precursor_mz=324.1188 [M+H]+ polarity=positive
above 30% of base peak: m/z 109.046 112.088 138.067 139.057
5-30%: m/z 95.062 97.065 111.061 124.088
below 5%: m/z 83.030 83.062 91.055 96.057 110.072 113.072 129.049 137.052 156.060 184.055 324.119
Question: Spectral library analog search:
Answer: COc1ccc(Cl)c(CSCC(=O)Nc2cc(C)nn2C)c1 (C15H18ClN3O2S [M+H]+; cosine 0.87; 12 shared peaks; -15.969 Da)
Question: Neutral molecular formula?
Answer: C15H18FN3O2S
Question: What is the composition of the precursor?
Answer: C15H19FN3O2S+
Question: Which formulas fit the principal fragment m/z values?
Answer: 139.057 C8H11S+, 112.088 C5H10N3+, 111.061 C7H8F+, 109.046 C7H6F+, 83.030 C5H4F+
Question: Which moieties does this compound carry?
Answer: amide; methoxy; thioether; benzene ring; pyrazole; aryl fluoride
Question: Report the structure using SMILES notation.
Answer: COc1ccc(F)cc1CSCC(=O)Nc1cc(C)nn1C
Question: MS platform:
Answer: Bruker timsTOF Pro 2
Question: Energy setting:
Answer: 40 eV
